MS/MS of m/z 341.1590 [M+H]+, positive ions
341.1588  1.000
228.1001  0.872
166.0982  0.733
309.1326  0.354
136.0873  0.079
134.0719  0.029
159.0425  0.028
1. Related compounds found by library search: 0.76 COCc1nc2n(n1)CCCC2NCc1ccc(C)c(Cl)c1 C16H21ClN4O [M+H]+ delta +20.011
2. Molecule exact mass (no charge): 340.1511
3. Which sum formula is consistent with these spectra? C16H19F3N4O
4. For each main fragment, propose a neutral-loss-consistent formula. 309.1326 C15H16F3N4+, 228.1001 C12H13F3N+, 166.0982 C8H12N3O+, 136.0873 C7H10N3+
5. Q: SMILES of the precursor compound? COCc1nc2n(n1)CCCC2NCc1ccccc1C(F)(F)F
6. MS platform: Bruker timsTOF Pro 2
7. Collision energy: 20 eV
8. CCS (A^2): 169.4
